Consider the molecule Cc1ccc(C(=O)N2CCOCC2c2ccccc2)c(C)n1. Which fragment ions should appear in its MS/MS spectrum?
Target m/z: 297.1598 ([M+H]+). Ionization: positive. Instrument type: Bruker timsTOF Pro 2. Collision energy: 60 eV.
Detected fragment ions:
77.0390; 357 / 79.0546; 317 / 106.0660; 1000 / 108.0814; 130 / 121.0893; 127 / 134.0611; 143 / 136.0764; 106
Collision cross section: 170.0
